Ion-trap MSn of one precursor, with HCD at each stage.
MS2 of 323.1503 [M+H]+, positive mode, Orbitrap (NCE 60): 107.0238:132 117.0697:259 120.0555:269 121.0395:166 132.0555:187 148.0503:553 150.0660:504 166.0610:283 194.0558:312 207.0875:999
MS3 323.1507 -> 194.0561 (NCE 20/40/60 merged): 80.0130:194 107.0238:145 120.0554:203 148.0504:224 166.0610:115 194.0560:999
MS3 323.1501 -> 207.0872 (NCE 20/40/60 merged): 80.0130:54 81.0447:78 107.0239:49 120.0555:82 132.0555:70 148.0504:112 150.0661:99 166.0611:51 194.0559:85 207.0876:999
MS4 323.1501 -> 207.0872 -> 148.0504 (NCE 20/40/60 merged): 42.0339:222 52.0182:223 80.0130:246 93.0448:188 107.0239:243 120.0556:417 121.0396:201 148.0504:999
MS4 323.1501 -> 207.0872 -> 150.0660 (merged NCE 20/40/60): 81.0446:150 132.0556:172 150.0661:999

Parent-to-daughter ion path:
C18H19N4O2+ -(C9H8)-> C9H11N4O2+ -(C2H5NO)-> C7H6N3O+
C18H19N4O2+ -(C9H8)-> C9H11N4O2+ -(C2H3NO)-> C7H8N3O+
Formula: C18H18N4O2
Smiles: CN(C(=O)c1cc(=O)[nH]c2ncn(C)c12)C1Cc2ccccc2C1
